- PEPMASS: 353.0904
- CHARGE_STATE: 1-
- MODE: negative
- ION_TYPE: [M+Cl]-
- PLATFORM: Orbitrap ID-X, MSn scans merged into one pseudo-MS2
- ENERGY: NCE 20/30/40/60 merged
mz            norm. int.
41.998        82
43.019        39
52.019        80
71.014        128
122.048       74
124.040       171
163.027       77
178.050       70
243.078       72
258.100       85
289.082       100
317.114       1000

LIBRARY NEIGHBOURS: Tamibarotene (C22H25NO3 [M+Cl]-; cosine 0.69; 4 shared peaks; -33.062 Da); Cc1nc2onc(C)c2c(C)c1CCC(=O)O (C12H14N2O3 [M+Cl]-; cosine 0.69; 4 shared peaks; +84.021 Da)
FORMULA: C16H18N2O5
DIAGNOSTIC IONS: 41.998 = cyanate
RDBE: 9
GROUPS: amide; methoxy; benzene ring
SMILES: COc1cc(C(=O)Nc2onc3c2CCC3)cc(OC)c1OC
